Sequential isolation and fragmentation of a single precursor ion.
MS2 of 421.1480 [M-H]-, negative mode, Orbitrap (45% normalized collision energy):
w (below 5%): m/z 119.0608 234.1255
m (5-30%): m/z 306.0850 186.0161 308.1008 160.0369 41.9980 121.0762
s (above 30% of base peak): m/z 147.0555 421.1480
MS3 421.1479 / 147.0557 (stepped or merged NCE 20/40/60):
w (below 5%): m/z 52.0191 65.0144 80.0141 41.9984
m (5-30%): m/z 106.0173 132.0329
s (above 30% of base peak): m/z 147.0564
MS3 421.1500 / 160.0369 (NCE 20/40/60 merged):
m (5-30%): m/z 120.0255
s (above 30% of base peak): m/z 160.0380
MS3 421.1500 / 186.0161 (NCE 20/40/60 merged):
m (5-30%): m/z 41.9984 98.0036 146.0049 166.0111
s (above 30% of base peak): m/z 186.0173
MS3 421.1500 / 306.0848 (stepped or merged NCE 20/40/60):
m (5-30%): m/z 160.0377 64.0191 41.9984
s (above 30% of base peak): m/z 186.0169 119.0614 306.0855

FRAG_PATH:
C20H20F3N4O3-, minus C12H13F3N2O2 gives C8H7N2O-
C20H20F3N4O3-, minus C13H15N3O3 gives C7H5F3N-
{"formula": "C20H21F3N4O3", "smiles": "O=C(Cn1nc(C(=O)N2CCOCC2)cc1C1CC1)Nc1cccc(C(F)(F)F)c1"}
